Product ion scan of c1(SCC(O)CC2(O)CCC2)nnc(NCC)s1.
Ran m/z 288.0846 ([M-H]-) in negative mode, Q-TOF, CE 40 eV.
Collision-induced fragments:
**Intense** 71.9784; 158.9921
**Moderate** 74.9894 [C2H3OS-]; 161.0608
CCS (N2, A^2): 183.9
